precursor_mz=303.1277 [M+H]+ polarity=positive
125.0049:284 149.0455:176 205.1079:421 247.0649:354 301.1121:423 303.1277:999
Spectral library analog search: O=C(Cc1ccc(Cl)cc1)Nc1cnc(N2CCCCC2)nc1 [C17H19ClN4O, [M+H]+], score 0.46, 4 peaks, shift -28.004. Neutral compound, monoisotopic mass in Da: 302.1201. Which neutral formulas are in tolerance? C15H18N4OS (+1.0 ppm), C14H20ClFN2O2 (+2.3 ppm), C13H23N2O2PS (-4.5 ppm); 19 CHNOPSFCl formulas within 5 ppm. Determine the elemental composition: C15H18N4OS. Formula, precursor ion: C15H19N4OS+. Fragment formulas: 247.0649 C11H11N4OS+; 205.1079 C10H13N4O+; 125.0049 C6H5OS+. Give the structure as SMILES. n1cc(NC(=O)c2sccc2C)cnc1N1CCCCC1. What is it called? 3-METHYL-N-[2-(PIPERIDIN-1-YL)PYRIMIDIN-5-YL]THIOPHENE-2-CARBOXAMIDE. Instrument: Orbitrap ID-X. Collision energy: NCE 45.
